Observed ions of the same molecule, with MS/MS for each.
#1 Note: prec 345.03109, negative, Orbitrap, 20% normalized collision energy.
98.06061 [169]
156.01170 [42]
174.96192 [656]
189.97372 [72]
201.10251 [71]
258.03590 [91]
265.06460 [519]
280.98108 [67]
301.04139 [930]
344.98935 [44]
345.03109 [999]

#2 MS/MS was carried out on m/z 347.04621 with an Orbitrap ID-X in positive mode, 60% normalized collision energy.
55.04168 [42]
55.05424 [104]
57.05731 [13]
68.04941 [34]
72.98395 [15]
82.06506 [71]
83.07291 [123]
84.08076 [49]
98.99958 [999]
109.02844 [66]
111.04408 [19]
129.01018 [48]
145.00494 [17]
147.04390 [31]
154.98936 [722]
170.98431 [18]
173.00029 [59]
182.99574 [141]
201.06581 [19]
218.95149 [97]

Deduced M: 346.0384 from 345.03109 as [M-H]-; 346.0389 from 347.04621 as [M+H]+.
What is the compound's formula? C13H15ClN2O5S
Which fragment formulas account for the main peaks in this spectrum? from the [M+H]+ precursor, 218.95149 C7H4ClO4S+; 154.98936 C7H4ClO2+; 83.07291 C5H9N+; 82.06506 C5H8N+; 55.05424 C4H7+
Candidate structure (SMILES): O=S(=O)(c1ccc(C(=O)O)cc1Cl)N1CCCC(C(N)=O)C1
